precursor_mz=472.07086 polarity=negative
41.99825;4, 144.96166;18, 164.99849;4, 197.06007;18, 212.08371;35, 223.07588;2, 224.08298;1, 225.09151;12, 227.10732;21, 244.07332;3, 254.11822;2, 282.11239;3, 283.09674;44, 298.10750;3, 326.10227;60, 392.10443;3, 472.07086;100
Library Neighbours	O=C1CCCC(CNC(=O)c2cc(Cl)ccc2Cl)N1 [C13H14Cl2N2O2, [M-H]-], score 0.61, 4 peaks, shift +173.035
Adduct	[M-H]-
Formula	C24H21Cl2NO5
Precursor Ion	C24H20Cl2NO5-
Groups	carboxylic acid; amide; methoxy; benzene ring; aryl chloride
Smiles	c1ccc(OC)c(-c2ccc(CC(NC(=O)c3c(Cl)cccc3Cl)C(=O)O)cc2)c1OC
Instrument	Orbitrap ID-X
Collision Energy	merged NCE 20/30/60
